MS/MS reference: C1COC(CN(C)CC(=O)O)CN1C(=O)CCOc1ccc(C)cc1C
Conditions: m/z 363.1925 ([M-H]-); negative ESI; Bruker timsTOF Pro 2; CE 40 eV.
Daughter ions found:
112.0394:9[C5H6NO2-] 114.0552:20[C5H8NO2-] 121.0653:100[C8H9O-] 241.1193:7[C11H17N2O4-]
